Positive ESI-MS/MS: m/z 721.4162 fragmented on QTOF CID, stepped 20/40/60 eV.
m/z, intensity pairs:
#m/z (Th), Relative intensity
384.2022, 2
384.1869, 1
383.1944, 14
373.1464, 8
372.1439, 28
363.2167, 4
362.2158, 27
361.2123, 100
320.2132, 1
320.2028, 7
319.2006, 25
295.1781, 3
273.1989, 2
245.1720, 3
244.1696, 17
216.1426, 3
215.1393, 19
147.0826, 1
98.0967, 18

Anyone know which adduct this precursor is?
[2M+H]+
MONOISOTOPIC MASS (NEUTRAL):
360.2049
Composition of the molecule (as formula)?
C20H28N2O4
Enter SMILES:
CC(=O)N(CC(=O)O)C1CCCN(C(=O)CCCc2ccccc2)CC1
Exam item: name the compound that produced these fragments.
2-{N-[1-(4-phenylbutanoyl)azepan-4-yl]acetamido}acetic acid
